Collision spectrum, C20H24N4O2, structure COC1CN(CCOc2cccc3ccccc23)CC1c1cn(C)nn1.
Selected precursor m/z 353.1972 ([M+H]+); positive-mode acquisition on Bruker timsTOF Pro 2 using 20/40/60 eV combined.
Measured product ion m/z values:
80.051 9% C5H6N+ | 81.058 3% C5H7N+ | 82.066 3% C5H8N+ | 93.058 3% C6H7N+ | 94.066 14% C6H8N+ | 106.066 4% C7H8N+ | 107.061 18% C6H7N2+ | 108.081 4% C7H10N+ | 111.069 6% | 121.077 10% C7H9N2+ | 122.084 5% C7H10N2+ | 126.092 10% C7H12NO+ | 149.083 5% C7H9N4+ | 149.108 4% | 150.090 4% | 171.081 4% C12H11O+ | 209.141 23% C10H17N4O+ | 278.142 6% | 293.166 3% | 353.198 100% C20H25N4O2+
